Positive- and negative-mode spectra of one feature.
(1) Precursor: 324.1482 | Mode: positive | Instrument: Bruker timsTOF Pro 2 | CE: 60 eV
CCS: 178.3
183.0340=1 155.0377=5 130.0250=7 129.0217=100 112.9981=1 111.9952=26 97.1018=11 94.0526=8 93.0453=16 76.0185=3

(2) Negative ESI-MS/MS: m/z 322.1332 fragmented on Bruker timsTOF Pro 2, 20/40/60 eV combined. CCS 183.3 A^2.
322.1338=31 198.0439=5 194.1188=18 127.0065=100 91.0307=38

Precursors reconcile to 323.1409 from 324.1482 as [M+H]+; 323.1405 from 322.1332 as [M-H]-.
- Molecular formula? C16H22ClN3O2
- Assign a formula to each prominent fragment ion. from the [M+H]+ precursor, 129.0217 C5H6ClN2+; 111.9952 C5H3ClN+; 97.1018 C7H13+; 94.0526 C5H6N2+; 93.0453 C5H5N2+
- Which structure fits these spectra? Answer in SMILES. CC(NC(=O)CC1CCCCC1)C(=O)Nc1ncccc1Cl
- Proposed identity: N-(3-chloropyridin-2-yl)-2-(2-cyclohexylacetamido)propanamide
